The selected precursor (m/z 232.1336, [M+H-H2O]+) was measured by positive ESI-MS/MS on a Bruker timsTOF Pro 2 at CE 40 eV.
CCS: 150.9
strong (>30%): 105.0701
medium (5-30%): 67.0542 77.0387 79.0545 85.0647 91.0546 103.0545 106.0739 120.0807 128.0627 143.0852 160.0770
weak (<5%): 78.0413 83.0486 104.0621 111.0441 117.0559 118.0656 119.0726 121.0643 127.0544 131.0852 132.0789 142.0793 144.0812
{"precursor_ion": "C14H18NO2+", "fragments": "105.0701 C8H9+, 103.0545 C8H7+, 85.0647 C5H9O+, 79.0545 C6H7+, 77.0387 C6H5+", "formula": "C14H19NO3", "rdbe": "6", "smiles": "O=C(NCc1cccc(CO)c1)C1CCCCO1", "name": "N-{[3-(hydroxymethyl)phenyl]methyl}oxane-2-carboxamide"}
